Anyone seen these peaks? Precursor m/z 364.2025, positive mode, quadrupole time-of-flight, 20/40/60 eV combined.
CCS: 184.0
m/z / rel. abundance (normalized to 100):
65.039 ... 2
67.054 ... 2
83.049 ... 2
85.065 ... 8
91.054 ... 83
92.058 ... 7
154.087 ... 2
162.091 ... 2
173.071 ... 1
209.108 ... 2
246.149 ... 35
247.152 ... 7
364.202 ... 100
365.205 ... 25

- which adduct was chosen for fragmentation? [M+H]+
- MolecularFormula: C22H25N3O2
- Diagnostic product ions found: 91.054 = benzyl/tropylium
- Putative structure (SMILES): O=C(CCn1cnc2ccccc21)N(Cc1ccccc1)CC1CCCO1
- Proposed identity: 3-(1H-1,3-benzodiazol-1-yl)-N-benzyl-N-[(oxolan-2-yl)methyl]propanamide
